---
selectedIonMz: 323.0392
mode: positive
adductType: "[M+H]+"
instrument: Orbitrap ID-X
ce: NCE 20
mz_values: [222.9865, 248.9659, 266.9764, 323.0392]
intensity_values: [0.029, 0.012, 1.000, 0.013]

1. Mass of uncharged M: 322.0317
2. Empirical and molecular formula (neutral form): C14H15BrN2O2
3. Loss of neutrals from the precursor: C4H8 (butene) to 266.9764
4. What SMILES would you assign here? CC(C)(C)OC(=O)Nc1cnc2ccc(Br)cc2c1
